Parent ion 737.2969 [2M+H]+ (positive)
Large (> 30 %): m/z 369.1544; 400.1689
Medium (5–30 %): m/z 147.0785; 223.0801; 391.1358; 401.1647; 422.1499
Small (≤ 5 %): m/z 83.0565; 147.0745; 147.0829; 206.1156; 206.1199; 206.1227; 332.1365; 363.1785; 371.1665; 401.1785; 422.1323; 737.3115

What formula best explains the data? C17H19F3N4O2. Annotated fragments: 223.0801 C7H10F3N4O+. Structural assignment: Cn1cc(C(NC(=O)NC2CCCOc3ccccc32)C(F)(F)F)cn1. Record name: 1-(2,3,4,5-tetrahydro-1-benzoxepin-5-yl)-3-[2,2,2-trifluoro-1-(1-methyl-1H-pyrazol-4-yl)ethyl]urea. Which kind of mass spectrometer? Bruker timsTOF Pro 2. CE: 20 eV. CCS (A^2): 248.9.
